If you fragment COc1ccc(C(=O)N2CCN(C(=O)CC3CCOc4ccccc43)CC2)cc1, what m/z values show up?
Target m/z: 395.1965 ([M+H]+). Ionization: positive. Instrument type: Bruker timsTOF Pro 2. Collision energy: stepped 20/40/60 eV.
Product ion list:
major (over 30%): 135.045. moderate (5 to 30%): 105.070 107.050 133.065 221.129 395.198. minor (up to 5%): 77.039 92.026.
CCS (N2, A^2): 194.1
